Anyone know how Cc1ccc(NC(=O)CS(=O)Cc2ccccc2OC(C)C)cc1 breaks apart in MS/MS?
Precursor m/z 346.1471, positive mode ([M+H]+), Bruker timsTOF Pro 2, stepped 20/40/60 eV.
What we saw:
149.1044: 6
149.0976: 42
107.0502: 100
79.0553: 5
77.0401: 18
